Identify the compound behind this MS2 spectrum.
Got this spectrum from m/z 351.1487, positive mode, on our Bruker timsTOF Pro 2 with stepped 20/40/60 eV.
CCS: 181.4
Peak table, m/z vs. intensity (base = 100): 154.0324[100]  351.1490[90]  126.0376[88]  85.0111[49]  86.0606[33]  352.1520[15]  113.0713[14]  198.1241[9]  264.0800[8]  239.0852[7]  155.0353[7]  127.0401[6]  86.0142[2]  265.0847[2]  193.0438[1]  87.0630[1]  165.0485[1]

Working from [M+H]+: M = 351.1487 - 1.0073 = 350.1414 Da.
Elemental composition C16H22N4O3S (+0.5 ppm, RDBE 8), picked from 71 formulas within 10 ppm.
Fragment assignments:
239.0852 C11H15N2O2S+, loss of C5H8N2O
198.1241 C9H16N3O2+, loss of C7H7NOS
154.0324 C7H8NOS+, loss of C9H15N3O2
126.0376 C6H8NS+, loss of C10H15N3O3
113.0713 C5H9N2O+, loss of C11H14N2O2S
86.0606 C4H8NO+, loss of C12H15N3O2S
Parts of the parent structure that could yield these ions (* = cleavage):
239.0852 *C1COCCN1C(=O)Cc1nc(C)sc1C
198.1241 *N1CCOCC1c1nnc(C(C)C)o1
154.0324 *C(=O)Cc1nc(C)sc1C
126.0376 *Cc1nc(C)sc1C
The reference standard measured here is 2-(2,5-dimethyl-1,3-thiazol-4-yl)-1-{3-[5-(propan-2-yl)-1,3,4-oxadiazol-2-yl]morpholin-4-yl}ethan-1-one, C16H22N4O3S, Cc1nc(CC(=O)N2CCOCC2c2nnc(C(C)C)o2)c(C)s1.
